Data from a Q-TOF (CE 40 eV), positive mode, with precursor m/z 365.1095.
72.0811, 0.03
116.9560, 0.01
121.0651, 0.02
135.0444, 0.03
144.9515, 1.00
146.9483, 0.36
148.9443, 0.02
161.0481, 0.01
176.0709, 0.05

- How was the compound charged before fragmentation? [M+H]+
- Formulas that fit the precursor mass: C13H16ClF3N6O (-1.1 ppm), C13H18F2N4O4S (+1.5 ppm), C18H21ClN2O2S (+2.7 ppm), C11H23F2N2O5PS (-3.1 ppm), C17H23Cl2FO3 (+3.8 ppm); 131 CHNOPSFCl formulas within 10 ppm
- State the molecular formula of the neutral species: C18H21ClN2O2S
- Fragmentation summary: 176.0709 C10H10NO2+, 144.9515 C5H2ClOS+, 72.0811 C4H10N+
- Substructures: amide, methoxy, tertiary amine, benzene ring, pyrrolidine, thiophene, aryl chloride
- Exam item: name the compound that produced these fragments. 5-chloro-N-[2-(2-methoxyphenyl)-2-(pyrrolidin-1-yl)ethyl]thiophene-2-carboxamide
- Give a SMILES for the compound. COc1ccccc1C(CNC(=O)c1ccc(Cl)s1)N1CCCC1
